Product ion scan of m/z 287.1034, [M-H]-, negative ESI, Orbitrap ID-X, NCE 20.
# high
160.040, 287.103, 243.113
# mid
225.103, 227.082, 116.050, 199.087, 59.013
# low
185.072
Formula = C15H16N2O4
Fragments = 243.113 C14H15N2O2-, 227.082 C13H11N2O2-, 225.103 C14H13N2O-, 199.087 C12H11N2O-, 185.072 C11H9N2O-, 116.050 C8H6N-, 59.013 C2H3O2-
Neutral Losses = CO2 (carbon dioxide) to 243.113; C2H4O2 (acetic acid) to 227.082
Smiles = O1CCN(C(=O)c2cc3ccccc3[nH]2)CC1CC(=O)O
